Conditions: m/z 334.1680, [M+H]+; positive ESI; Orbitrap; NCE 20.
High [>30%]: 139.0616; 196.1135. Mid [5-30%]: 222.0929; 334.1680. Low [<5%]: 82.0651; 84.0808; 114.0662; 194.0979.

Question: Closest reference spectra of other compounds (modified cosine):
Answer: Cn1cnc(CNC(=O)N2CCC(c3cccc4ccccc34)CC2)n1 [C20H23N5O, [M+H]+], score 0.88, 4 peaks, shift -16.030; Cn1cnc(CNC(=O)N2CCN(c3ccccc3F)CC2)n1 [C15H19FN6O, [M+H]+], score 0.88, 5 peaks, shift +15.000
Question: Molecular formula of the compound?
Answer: C16H20FN5O2
Question: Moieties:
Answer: urea; benzene ring; pyrrolidine; aryl fluoride
Question: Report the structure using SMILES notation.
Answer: Cn1cnc(CNC(=O)N2CCCC2COc2ccc(F)cc2)n1
